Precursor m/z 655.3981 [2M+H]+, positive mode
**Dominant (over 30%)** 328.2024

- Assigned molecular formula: C19H25N3O2
- Calculate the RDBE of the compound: 9
- Instrument: Bruker timsTOF Pro 2
- Energy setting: 20 eV
- CCS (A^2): 249.3
